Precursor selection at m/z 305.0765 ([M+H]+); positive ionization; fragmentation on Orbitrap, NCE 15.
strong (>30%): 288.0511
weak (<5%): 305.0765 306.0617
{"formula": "C15H16N2OS2", "smiles": "c1(N=Cc2ccc(C)s2)sc2c(c1C(N)=O)CCCC2"}
